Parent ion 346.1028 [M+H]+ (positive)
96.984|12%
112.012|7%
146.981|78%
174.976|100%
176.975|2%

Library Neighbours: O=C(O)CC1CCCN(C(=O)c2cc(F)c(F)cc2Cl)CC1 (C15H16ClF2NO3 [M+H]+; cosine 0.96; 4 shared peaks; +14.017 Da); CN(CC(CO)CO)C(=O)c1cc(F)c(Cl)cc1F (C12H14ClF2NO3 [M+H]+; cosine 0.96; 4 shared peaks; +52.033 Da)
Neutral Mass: 345.0943
Formula: C16H18ClF2NO3
Smiles: CCOC(=O)CC1CCN(C(=O)c2cc(F)c(Cl)cc2F)CC1
Instrument: Bruker timsTOF Pro 2
Collision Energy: 60 eV
Ccs: 181.4
